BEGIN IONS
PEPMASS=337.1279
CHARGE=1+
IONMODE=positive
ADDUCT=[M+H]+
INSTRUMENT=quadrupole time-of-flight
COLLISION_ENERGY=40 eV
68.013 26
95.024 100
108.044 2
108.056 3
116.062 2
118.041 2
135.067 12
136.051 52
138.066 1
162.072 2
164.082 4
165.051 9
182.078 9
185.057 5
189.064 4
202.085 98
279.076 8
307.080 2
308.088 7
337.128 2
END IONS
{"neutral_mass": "336.1198", "precursor_ion": "C16H16F3N4O+", "fragments": "202.085 C10H11F3N+; 136.051 C6H6N3O+; 135.067 C6H7N4+", "formula": "C16H15F3N4O", "rdbe": "10", "groups": "amide; aniline nitrogen; benzene ring; pyrimidine; trifluoromethyl", "smiles": "Cc1ncc(C(=O)NC2(c3cccc(C(F)(F)F)c3)CC2)c(N)n1"}
